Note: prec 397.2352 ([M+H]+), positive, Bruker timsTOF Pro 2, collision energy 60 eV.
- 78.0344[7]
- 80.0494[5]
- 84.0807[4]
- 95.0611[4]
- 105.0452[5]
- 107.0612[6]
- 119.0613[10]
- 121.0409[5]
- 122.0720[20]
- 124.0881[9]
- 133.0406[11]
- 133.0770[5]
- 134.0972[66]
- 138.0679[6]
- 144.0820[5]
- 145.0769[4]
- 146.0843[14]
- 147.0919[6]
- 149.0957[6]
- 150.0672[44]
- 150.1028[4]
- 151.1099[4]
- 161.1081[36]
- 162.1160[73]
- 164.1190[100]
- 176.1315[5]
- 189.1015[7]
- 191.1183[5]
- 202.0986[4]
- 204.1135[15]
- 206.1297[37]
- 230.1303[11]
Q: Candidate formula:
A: C21H28N6O2
Q: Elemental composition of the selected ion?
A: C21H29N6O2+
Q: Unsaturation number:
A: 11
Q: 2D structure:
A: c1(N2CCC(C)C2)cc(C(=O)NC2CCCN(c3cc(C)nn3C)C2=O)ccn1
